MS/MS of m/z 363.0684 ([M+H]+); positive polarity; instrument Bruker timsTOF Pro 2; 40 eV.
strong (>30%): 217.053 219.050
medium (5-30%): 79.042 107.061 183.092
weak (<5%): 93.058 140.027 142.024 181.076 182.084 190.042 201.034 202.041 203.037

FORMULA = C16H15ClN4O2S
SMILES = Cn1cc(S(=O)(=O)N(Cc2cccnc2)c2ccc(Cl)cc2)cn1
NAME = N-(4-chlorophenyl)-1-methyl-N-[(pyridin-3-yl)methyl]-1H-pyrazole-4-sulfonamide
